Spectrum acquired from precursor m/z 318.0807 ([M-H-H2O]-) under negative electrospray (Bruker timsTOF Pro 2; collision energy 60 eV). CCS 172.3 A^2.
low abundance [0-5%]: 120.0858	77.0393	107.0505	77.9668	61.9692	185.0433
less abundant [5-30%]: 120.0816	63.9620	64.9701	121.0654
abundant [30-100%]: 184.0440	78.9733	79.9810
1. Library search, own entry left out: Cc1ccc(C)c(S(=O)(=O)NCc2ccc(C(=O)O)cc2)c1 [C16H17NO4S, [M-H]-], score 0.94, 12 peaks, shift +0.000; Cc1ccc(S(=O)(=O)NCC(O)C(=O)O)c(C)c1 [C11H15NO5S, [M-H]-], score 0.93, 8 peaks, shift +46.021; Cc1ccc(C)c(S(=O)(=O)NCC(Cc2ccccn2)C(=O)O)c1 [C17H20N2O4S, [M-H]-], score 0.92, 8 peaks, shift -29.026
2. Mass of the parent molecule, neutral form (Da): 337.0984
3. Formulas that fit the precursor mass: C11H18Cl2FN7 (+0.2 ppm), C16H19NO5S (+0.4 ppm), C9H13F6N5O2 (+3.6 ppm), C9H22ClFN3O5P (+4.7 ppm), C14H16ClF4N3 (+4.9 ppm); 72 CHNOPSFCl formulas within 10 ppm
4. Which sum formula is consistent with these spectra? C16H19NO5S
5. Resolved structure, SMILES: CS(=O)(=O)Cc1ccccc1CNC(=O)C1(C(=O)O)CC=CC1
